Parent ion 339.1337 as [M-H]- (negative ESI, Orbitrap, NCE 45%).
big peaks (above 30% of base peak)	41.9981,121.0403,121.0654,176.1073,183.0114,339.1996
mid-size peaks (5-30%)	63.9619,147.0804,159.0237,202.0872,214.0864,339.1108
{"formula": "C19H20N2O4", "fragments": "202.0872 C12H12NO2-, 176.1073 C11H14NO-, 121.0654 C8H9O-, 121.0403 C6H5N2O-, 41.9981 CNO-", "rdbe": "11"}
